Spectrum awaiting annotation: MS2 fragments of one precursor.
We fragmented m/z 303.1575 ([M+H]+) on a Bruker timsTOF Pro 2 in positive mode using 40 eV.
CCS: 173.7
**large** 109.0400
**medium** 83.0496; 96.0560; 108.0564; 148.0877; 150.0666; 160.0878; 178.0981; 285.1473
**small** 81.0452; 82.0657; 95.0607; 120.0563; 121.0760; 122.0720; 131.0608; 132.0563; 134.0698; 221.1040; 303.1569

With [M+H]+ as the ion type, we get M = 303.1575 - 1.0073 = 302.1502.
For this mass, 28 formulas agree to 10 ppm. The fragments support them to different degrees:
C11H19FN6O3 -0.1 ppm, 100%
C12H23N4O3P -1.8 ppm, 97%
C14H18N6O2 +3.6 ppm, 100%
C9H16F2N10 -8.4 ppm, 95%
Rather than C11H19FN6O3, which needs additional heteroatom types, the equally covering C14H18N6O2 is selected (+3.6 ppm, RDBE 9).
Here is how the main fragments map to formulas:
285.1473 C14H17N6O+, loss of water (H2O)
178.0981 C9H12N3O+, loss of C5H7N3O
160.0878 C9H10N3+, loss of C5H9N3O2
150.0666 C7H8N3O+, loss of C7H11N3O
148.0877 C8H10N3+, loss of C6H9N3O2
109.0400 C5H5N2O+, loss of C9H14N4O
108.0564 C5H6N3+, loss of C9H13N3O2
96.0560 C4H6N3+, loss of C10H13N3O2
83.0496 C5H7O+, loss of C9H12N6O
Fragment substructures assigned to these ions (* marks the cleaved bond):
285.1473 *CCC(NC(=O)c1ccn(C)n1)C(C*)Nc1ccncn1
178.0981 *C1CCOCC1Nc1ccncn1
109.0400 *C(=O)c1ccn(C)n1
108.0564 *C(*)Nc1ccncn1
Pretty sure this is Cn1ccc(C(=O)NC2CCOCC2Nc2ccncn2)n1 - formula checks out as C14H18N6O2.
